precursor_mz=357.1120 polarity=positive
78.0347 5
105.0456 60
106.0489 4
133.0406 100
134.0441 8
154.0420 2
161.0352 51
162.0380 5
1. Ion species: [M+H]+
2. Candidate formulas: C18H17ClN4O2 (+2.0 ppm), C8H20F3N4O6P (-7.1 ppm), C20H20O4S (-9.8 ppm); 110 CHNOPSFCl formulas within 10 ppm
3. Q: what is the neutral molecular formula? C18H17ClN4O2
4. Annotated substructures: amide, secondary amine, benzene ring, piperazine, imidazole, aryl chloride
5. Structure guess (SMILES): O=C(c1ccc2[nH]c(=O)[nH]c2c1)N1CCNC(c2ccccc2Cl)C1
6. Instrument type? Bruker timsTOF Pro 2
7. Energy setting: 60 eV
8. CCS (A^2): 188.3
